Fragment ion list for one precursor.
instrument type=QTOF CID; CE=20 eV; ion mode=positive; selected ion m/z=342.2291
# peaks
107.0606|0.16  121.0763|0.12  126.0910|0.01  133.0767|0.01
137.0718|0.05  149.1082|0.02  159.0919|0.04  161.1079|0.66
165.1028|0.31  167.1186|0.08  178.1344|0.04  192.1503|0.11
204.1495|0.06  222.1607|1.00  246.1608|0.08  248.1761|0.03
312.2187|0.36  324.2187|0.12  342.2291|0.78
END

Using [M+H]+, the arithmetic 342.2291 - 1.0073 gives 341.2218 Da for M.
Only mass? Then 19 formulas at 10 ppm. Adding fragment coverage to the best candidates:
C19H27N5O +0.8 ppm, 98%
C16H28FN5O2 -2.6 ppm, 80%
C17H32N3O2P -4.1 ppm, 81%
C16H31N5OS -9.1 ppm, 79%
The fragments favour C19H27N5O (+0.8 ppm; RDBE 9).
Annotated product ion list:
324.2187 C19H26N5+, loss of water (H2O)
312.2187 C18H26N5+, loss of formaldehyde (CH2O)
222.1607 C12H20N3O+, loss of C7H8N2
192.1503 C11H18N3+, loss of C8H10N2O
167.1186 C9H15N2O+, loss of C10H13N3
165.1028 C9H13N2O+, loss of C10H15N3
161.1079 C10H13N2+, loss of C9H15N3O
121.0763 C7H9N2+, loss of C12H19N3O
107.0606 C6H7N2+, loss of C13H21N3O
The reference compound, Cc1nn(C)cc1C1OCCC1NC1CCN(c2ccccn2)CC1, has the formula C19H27N5O.
